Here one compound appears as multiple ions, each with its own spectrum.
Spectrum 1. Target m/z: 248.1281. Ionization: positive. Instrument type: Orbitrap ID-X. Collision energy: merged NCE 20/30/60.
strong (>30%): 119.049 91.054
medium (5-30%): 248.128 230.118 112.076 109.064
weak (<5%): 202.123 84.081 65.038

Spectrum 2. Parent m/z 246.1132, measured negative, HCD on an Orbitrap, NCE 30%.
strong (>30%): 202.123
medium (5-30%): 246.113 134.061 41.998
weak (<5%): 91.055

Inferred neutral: 247.1208 from 248.1281 as [M+H]+, 247.1205 from 246.1132 as [M-H]-
formula	C14H17NO3
fragments	from the [M+H]+ precursor, 230.118 C14H16NO2+; 119.049 C8H7O+; 112.076 C6H10NO+; 91.054 C7H7+
smiles	Cc1ccc(C(=O)N2CCCC(C(=O)O)C2)cc1
